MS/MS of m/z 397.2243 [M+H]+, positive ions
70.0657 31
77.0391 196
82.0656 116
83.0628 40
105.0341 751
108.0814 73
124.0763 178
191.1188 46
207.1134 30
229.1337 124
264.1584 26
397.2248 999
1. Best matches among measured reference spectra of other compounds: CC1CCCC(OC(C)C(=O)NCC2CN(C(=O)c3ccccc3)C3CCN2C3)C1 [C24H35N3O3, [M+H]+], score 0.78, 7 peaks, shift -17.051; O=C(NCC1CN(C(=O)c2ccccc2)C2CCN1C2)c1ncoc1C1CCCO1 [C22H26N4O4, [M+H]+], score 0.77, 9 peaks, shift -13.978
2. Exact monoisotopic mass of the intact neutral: 396.2161
3. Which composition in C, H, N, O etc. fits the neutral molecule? C22H28N4O3
4. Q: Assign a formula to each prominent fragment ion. 124.0763 C7H10NO+; 105.0341 C7H5O+; 77.0391 C6H5+
5. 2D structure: Cc1noc(C)c1C(C)C(=O)NCC1CN(C(=O)c2ccccc2)C2CCN1C2
6. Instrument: Bruker timsTOF Pro 2
7. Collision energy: 20/40/60 eV combined
8. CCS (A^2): 204.1
